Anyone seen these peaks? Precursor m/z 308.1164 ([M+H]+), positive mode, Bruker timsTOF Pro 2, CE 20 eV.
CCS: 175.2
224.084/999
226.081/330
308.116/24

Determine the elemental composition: C15H18ClN3O2
Which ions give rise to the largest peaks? 224.084 C12H15ClNO+
Give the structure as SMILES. Cc1nnc(CN2CC(c3cccc(Cl)c3)OCC2C)o1
Common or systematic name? 2-(3-chlorophenyl)-5-methyl-4-[(5-methyl-1,3,4-oxadiazol-2-yl)methyl]morpholine
